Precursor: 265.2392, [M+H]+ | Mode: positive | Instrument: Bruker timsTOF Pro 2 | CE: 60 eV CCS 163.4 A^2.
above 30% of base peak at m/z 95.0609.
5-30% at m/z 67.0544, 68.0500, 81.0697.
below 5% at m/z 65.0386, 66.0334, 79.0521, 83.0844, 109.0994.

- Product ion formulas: 95.0609 C5H7N2+; 81.0697 C6H9+; 68.0500 C4H6N+; 67.0544 C5H7+; 66.0334 C4H4N+
- Ion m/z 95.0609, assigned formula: C5H7N2+
- Predicted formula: C15H28N4
- Groups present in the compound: secondary amine, tertiary amine, pyrazole
- Proposed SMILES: Cc1n[nH]cc1CNCC1(N(C)C)CCCCCC1
